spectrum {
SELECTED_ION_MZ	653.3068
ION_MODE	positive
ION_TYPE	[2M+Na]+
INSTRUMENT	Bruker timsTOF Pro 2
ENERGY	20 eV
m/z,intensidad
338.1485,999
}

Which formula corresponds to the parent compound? C17H21N3O3. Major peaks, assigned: 338.1485 C17H21N3NaO3+.
